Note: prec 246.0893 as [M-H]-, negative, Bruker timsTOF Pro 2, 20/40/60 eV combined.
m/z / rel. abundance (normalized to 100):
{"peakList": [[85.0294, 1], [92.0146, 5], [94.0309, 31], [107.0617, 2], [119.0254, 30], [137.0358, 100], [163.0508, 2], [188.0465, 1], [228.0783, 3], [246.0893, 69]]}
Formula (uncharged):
C12H13N3O3
What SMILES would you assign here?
Cc1noc(C)c1CNC(=O)c1cccnc1O
